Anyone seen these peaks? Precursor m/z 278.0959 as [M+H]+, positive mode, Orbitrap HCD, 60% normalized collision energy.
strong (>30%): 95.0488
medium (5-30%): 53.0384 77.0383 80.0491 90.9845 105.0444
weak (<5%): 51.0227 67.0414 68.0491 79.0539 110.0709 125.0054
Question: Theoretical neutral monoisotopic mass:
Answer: 277.0885
Question: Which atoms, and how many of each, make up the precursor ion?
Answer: C13H16N3O2S+
Question: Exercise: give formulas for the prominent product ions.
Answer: 125.0054 C6H5OS+; 110.0709 C5H8N3+; 105.0444 C6H5N2+; 90.9845 C2H3O2S+; 77.0383 C6H5+
Question: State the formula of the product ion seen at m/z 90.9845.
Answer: C2H3O2S+
Question: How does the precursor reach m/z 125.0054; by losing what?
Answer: C7H11N3O
Question: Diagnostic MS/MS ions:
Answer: 77.0383 = phenyl
Question: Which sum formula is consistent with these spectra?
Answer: C13H15N3O2S
Question: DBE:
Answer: 8
Question: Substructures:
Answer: benzene ring
Question: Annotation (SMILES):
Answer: O=S(=O)(CCn1cc(C2CC2)nn1)c1ccccc1
Question: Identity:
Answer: 1-[2-(benzenesulfonyl)ethyl]-4-cyclopropyl-1H-1,2,3-triazole
